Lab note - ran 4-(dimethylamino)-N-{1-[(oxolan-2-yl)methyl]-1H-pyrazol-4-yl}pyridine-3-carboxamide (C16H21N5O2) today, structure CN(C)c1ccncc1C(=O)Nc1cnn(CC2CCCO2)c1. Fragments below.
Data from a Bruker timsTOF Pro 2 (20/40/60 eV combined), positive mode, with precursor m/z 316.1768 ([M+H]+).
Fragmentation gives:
<m_z>316.1783 149.0716 107.0611 121.0765 139.0872 123.0922 137.0716 180.1138 79.0424 94.0656 244.1199 96.0564 80.0501 119.0609</m_z>
<rel_int>100 64 13 12 8 7 4 4 4 4 3 3 3 3</rel_int>
<annotation>"C16H22N5O2+" "C8H9N2O+" "C6H7N2+" "C7H9N2+" "C7H11N2O+" "C7H11N2+" "C7H9N2O+" "C9H14N3O+" "C5H5N+" "" "C12H14N5O+" "C4H6N3+" "C5H6N+" "C7H7N2+"</annotation>
